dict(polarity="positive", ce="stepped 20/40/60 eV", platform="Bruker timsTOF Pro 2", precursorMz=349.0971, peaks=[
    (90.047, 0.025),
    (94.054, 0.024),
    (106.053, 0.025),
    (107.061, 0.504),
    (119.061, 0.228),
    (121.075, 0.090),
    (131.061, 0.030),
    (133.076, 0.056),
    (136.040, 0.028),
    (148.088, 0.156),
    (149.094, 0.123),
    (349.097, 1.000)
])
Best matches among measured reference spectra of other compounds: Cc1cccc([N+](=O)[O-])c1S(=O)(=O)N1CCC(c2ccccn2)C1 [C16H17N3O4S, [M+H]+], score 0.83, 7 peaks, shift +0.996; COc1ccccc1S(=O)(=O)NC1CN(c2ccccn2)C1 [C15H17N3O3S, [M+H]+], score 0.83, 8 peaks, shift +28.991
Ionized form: [M+H]+
Molecular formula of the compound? C15H16N4O4S
Proposed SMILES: Cc1ccc([N+](=O)[O-])cc1S(=O)(=O)N1CCC(c2cnccn2)C1
What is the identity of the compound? 2-[1-(2-methyl-5-nitrobenzenesulfonyl)pyrrolidin-3-yl]pyrazine
